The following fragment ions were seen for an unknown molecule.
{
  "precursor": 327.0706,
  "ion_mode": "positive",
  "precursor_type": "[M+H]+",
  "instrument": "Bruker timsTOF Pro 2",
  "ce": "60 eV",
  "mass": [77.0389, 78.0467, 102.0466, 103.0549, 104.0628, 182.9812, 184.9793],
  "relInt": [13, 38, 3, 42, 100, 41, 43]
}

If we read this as [M+H]+, the neutral should be 327.0706 - 1.0073 = 326.0633 Da.
The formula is C14H19BrN2O2 (+1.0 ppm, RDBE 6).
Peak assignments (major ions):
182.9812 C8H8Br+, loss of C6H12N2O2
104.0628 C8H8+, loss of C6H12BrN2O2
103.0549 C8H7+, loss of C6H13BrN2O2
77.0389 C6H5+, loss of C8H15BrN2O2; phenyl
Observed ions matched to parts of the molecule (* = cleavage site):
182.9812 *Cc1ccc(C)cc1Br
104.0628 *Cc1ccc(C)cc1*
103.0549 *Cc1ccc(C)cc1*
Best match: Cc1ccc(CN2CC(C)OC(C(N)=O)C2)c(Br)c1 [C14H19BrN2O2]
